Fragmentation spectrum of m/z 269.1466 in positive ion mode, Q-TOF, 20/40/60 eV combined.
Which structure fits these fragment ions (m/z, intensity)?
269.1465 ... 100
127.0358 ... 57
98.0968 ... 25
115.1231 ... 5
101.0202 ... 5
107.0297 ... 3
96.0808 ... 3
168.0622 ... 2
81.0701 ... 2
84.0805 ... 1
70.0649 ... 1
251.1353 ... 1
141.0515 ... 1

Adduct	[M+H]+
Formula	C14H18F2N2O
Smiles	O=C(Cc1ccc(F)c(F)c1)NCC1CCCNC1
